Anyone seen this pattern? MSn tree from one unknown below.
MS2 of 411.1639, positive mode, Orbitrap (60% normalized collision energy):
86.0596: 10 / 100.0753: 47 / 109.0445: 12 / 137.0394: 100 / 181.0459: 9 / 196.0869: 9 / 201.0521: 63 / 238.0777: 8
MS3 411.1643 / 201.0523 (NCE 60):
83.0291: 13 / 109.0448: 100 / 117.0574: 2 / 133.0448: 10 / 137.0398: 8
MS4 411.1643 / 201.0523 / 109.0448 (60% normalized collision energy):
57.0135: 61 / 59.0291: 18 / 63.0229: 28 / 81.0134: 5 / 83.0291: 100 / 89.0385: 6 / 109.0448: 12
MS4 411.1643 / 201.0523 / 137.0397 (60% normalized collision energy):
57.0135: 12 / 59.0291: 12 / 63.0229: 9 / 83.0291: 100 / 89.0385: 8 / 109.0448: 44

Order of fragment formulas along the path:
C19H22F3N4O3+, minus C9H14N4O2 gives C10H8F3O+
1. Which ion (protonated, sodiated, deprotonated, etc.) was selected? [M+H]+
2. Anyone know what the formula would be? C19H21F3N4O3
3. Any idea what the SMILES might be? C(=O)(Cn1ccc(NC(=O)c2ccccc2CCC(F)(F)F)n1)N1CCOCC1
